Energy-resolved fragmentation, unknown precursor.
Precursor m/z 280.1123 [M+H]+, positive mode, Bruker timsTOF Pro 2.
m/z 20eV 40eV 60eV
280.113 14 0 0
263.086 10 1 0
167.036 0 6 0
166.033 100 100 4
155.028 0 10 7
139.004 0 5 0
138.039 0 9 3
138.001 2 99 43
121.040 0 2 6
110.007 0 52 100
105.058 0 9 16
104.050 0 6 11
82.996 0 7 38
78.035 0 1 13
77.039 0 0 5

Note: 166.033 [C8H8NOS+] is the top peak at low CE, replaced by 110.007 [C5H4NS+] once the energy is high.
1. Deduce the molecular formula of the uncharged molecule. C13H17N3O2S
2. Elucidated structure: CCSc1ccc(C(=O)NC2CCC(=O)NC2)cn1
3. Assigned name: 6-(ethylsulfanyl)-N-(6-oxopiperidin-3-yl)pyridine-3-carboxamide
